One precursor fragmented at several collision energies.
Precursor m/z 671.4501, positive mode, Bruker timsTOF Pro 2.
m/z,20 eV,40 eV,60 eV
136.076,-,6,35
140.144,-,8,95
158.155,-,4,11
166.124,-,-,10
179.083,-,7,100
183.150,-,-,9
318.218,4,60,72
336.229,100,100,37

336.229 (C18H30N3O3+) is most intense at low collision energy but is overtaken by 179.083 (C9H11N2O2+) at high collision energy.
Precursor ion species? [2M+H]+
Which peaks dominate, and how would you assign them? 336.229 C18H30N3O3+, 318.218 C18H28N3O2+, 179.083 C9H11N2O2+, 158.155 C9H20NO+, 140.144 C9H18N+, 136.076 C8H10NO+
Best-fit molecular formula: C18H29N3O3
What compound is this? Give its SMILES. COc1cnccc1C(C)NC(=O)N(C)CC1(O)CCCCCC1
